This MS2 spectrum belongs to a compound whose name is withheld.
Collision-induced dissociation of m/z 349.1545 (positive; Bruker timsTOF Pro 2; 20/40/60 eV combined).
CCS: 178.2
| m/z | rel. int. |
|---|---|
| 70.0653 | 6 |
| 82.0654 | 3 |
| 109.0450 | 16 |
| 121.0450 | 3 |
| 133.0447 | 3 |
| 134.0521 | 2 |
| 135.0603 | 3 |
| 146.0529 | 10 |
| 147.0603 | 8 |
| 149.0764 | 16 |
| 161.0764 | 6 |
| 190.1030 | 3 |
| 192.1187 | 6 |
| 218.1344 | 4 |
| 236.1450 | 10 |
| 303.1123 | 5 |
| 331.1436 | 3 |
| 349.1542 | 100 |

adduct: [M+H]+
formula: C16H20F4N2O2
smiles: C1(NC(=O)C(F)(F)F)CN(CCCO)CCC1c1ccc(F)cc1
